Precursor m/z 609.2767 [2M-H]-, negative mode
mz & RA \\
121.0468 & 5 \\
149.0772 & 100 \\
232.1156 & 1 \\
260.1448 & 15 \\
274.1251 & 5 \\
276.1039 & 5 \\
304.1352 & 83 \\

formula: C17H20FNO3
smiles: CC1(C(=O)O)CCN(C(=O)C2(c3cccc(F)c3)CCC2)C1
instrument: Bruker timsTOF Pro 2
collision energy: 60 eV
ccs: 238.7
